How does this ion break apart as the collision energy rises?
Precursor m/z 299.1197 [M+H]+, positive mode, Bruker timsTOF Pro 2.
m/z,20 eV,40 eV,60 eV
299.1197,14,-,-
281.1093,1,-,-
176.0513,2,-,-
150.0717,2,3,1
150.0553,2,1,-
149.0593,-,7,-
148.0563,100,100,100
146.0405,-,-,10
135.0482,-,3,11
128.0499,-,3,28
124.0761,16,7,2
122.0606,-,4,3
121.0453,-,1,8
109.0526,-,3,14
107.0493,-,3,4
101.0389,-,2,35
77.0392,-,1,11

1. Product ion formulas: 148.0563 C9H7FN+; 146.0405 C9H5FN+; 135.0482 C8H6FN+; 128.0499 C9H6N+; 124.0761 C7H10NO+; 109.0526 C6H7NO+; 101.0389 C8H5+
2. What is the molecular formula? C17H15FN2O2
3. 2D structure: Cc1ccc(NC(=O)Cc2c[nH]c3cc(F)ccc23)cc1O
